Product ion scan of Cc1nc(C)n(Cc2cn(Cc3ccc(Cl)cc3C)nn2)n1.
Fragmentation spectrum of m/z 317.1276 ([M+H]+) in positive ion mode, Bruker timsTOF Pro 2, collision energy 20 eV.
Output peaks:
HIGH: [98.072 317.128]
MID: [139.032 157.089 192.058 289.122]
LOW: [124.087 156.081]
